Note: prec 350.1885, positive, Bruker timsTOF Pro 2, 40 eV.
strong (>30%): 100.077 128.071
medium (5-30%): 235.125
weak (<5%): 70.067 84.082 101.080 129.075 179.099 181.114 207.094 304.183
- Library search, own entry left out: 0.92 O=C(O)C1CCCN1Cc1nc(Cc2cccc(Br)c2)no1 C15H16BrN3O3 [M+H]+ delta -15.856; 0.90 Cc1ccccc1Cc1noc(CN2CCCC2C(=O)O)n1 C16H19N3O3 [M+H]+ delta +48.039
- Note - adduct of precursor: [M+H]+
- What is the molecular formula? C18H24FN3O3
- Determine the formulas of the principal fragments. 235.125 C13H16FN2O+, 128.071 C6H10NO2+, 100.077 C5H10NO+
- Predicted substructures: carboxylic acid; amide; tertiary amine; aniline nitrogen; benzene ring; piperazine; pyrrolidine
- Structural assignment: O=C(O)C1CCCN1CCC(=O)N1CCN(c2ccc(F)cc2)CC1
